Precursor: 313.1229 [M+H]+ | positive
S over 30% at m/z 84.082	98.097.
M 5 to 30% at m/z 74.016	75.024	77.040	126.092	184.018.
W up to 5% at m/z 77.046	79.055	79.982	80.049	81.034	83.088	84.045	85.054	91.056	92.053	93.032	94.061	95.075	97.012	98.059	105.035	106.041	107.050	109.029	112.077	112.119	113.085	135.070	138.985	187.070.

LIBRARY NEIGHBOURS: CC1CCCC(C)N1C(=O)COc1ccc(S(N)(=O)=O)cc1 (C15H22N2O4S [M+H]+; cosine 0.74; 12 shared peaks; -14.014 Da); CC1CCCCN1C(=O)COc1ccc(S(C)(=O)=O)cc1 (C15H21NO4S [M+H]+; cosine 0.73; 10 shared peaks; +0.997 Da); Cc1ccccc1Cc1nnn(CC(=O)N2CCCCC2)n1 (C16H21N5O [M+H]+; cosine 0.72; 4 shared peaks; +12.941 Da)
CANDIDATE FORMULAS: C9H15F3N6O3 (-0.5 ppm), C12H14F2N6O2 (+3.2 ppm), C14H20N2O4S (+4.0 ppm), C11H24N2O4S2 (-6.8 ppm), C11H22ClFN4OS (-9.8 ppm); 51 CHNOPSFCl formulas within 10 ppm
FORMULA: C14H20N2O4S
PRECURSOR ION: C14H21N2O4S+
SMILES: CC1CCCCN1C(=O)COc1ccc(S(N)(=O)=O)cc1
INSTRUMENT: Bruker timsTOF Pro 2
COLLISION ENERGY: 60 eV
CCS: 242.4
